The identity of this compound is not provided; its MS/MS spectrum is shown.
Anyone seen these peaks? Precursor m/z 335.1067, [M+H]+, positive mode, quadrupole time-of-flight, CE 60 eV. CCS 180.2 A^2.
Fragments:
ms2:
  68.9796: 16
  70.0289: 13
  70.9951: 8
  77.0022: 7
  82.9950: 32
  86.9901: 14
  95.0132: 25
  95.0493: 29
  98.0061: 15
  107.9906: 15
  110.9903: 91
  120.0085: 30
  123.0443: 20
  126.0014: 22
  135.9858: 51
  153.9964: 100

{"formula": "C16H18N2O4S", "smiles": "COc1ccc(OC(C)C)c(NC(=O)c2cc(C(N)=O)cs2)c1"}
